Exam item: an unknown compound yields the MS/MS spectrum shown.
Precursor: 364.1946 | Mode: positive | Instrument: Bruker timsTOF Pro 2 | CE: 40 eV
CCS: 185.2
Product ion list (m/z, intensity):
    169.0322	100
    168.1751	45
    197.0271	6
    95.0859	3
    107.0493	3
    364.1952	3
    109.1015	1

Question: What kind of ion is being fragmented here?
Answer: [M+H]+
Question: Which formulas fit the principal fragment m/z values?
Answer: 197.0271 C9H9O3S+, 169.0322 C8H9O2S+, 168.1751 C11H22N+, 95.0859 C7H11+
Question: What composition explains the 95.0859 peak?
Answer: C7H11+
Question: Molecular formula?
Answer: C20H29NO3S
Question: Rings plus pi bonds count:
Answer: 7
Question: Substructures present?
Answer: amide, benzene ring, piperidine
Question: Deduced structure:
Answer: C1CCCC2(C1)CN(C(=O)Cc1ccccc1S(C)(=O)=O)CCC2C
